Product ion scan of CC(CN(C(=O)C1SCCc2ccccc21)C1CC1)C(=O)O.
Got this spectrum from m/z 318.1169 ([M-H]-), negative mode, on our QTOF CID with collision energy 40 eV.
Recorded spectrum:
peak 73.0287 I=3, peak 87.0450 I=10, peak 114.0551 I=18, peak 115.0537 I=3, peak 142.0873 I=100, peak 149.0368 I=3, peak 149.0436 I=23, peak 232.0782 I=5
Ion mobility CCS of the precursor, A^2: 176.7
